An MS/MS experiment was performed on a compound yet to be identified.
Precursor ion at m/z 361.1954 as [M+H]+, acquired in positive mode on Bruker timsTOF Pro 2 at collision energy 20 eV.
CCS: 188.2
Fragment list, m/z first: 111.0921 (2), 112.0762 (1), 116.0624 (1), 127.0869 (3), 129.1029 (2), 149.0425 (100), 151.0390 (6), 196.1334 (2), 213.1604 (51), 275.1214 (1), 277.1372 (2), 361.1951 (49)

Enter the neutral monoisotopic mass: 360.1871. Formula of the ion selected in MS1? C20H29N2O2S+. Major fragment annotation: 213.1604 C11H21N2O2+, 149.0425 C9H9S+. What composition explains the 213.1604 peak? C11H21N2O2+. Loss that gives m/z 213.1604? C9H8S. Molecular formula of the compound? C20H28N2O2S. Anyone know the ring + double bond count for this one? 8. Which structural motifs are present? amide, thioether, benzene ring, piperidine. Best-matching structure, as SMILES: CC(C)(C)C(=O)N1CCC(C(=O)NC2CCSc3ccccc32)CC1.
